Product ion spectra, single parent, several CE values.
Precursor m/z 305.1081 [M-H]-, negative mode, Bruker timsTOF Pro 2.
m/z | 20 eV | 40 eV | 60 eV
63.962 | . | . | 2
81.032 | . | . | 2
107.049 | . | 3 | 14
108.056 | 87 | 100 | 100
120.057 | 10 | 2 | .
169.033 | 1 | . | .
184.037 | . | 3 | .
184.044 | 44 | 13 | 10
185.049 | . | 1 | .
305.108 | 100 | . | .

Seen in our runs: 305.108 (C14H17N4O2S-) tops the low-energy scan, 108.056 (C5H6N3-) tops the high-energy scan.
What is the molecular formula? C14H18N4O2S
Which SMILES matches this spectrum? Cc1ccc(S(=O)(=O)N2CCCC2c2ncn[nH]2)c(C)c1
